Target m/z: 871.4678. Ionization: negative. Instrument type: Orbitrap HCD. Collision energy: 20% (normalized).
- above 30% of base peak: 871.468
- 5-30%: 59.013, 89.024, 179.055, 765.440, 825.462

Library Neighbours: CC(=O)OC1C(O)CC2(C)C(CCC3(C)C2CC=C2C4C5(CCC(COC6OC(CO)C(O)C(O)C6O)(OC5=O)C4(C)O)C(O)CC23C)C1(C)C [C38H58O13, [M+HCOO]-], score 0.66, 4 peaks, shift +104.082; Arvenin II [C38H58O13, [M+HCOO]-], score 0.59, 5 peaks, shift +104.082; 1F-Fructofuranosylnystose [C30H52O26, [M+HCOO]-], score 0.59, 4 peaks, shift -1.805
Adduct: [M+HCOO]-
Neutral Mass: 826.4715
Formula: C43H70O15
Fragments: 825.462 C43H69O15-, 765.440 C41H65O13-, 179.055 C6H11O6-, 89.024 C3H5O3-, 59.013 C2H3O2-
Neutral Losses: CH2O2 (formic acid from the adduct) to 825.462
Rdbe: 9
Class: Lipids and lipid-like molecules > Steroids and steroid derivatives > Steroidal glycosides
Groups: ester, alcohol, glycoside, steroid-type tetracycle
Name: Astragaloside II
Smiles: C1CC(C)(C2C(O)CC3(C)C4CC(OC5OC(CO)C(O)C(O)C5O)C5C(C)(C)C(OC6OCC(O)C(O)C6OC(C)=O)CCC56CC46CCC23C)OC1C(C)(C)O
